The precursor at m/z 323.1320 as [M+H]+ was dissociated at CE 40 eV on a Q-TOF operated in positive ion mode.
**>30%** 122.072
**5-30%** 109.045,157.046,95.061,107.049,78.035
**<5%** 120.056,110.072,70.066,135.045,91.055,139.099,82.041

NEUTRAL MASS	322.1241
CANDIDATE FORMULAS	C12H17F3N4O3 (-1.7 ppm), C15H16F2N4O2 (+1.8 ppm), C17H22O4S (+2.6 ppm), C12H22F4O3S (+6.7 ppm), C10H22F3N2O4P (-6.8 ppm); 50 CHNOPSFCl formulas within 10 ppm
FORMULA	C15H16F2N4O2
PRECURSOR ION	C15H17F2N4O2+
FRAGMENTS	157.046 C8H7F2O+; 107.049 C7H7O+
SMILES	C(C(=O)NC1(c2nnc[nH]2)CCC1)c1ccccc1OC(F)F
NAME	2-[2-(difluoromethoxy)phenyl]-N-[1-(4H-1,2,4-triazol-3-yl)cyclobutyl]acetamide
